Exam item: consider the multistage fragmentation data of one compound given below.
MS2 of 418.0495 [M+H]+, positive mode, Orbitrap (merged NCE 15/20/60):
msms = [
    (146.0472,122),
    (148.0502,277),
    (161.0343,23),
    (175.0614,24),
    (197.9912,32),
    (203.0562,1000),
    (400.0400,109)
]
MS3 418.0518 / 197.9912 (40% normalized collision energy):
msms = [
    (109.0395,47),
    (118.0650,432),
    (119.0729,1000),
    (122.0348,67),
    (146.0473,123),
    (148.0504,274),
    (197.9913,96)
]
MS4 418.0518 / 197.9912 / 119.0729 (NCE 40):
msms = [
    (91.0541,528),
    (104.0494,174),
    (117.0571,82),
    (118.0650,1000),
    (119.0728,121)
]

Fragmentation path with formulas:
C17H17BrN5O3+, minus C9H8N4O3 gives C8H9BrN+, minus Br gives C8H9N+
Q: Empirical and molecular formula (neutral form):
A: C17H16BrN5O3
Q: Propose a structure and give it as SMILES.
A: Cc1c(C(=O)NCC(O)c2cccc(Br)c2)cnn1-c1ccc(=O)[nH]n1
